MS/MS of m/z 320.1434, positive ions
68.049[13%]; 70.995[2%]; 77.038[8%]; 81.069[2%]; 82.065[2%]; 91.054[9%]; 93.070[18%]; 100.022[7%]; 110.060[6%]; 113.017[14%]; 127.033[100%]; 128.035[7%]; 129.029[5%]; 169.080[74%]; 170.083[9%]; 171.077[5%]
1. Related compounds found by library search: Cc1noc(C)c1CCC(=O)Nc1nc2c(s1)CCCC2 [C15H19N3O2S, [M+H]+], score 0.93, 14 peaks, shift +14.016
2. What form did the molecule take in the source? [M+H]+
3. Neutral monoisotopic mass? 319.1354
4. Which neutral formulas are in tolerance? C24H17N (+0.1 ppm), C16H21N3O2S (+2.1 ppm), C21H18FNO (-3.5 ppm), C10H23F2N3O4S (-5.0 ppm), C13H19F2N3O4 (+5.5 ppm); 43 CHNOPSFCl formulas within 10 ppm
5. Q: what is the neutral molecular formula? C16H21N3O2S
6. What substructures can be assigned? amide; thiazole
7. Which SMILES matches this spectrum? Cc1noc(C)c1CCC(=O)Nc1nc2c(s1)CC(C)CC2
8. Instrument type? Bruker timsTOF Pro 2
9. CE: 60 eV
10. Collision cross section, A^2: 174.5
